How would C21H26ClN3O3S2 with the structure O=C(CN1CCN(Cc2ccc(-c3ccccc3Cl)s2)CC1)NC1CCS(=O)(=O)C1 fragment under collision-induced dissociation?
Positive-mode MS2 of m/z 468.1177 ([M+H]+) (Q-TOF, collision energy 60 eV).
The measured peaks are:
**low [0-5%]** 128.062,173.031
**mid [5-30%]** 171.027,172.035
**high [30-100%]** 207.004
CCS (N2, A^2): 208.2
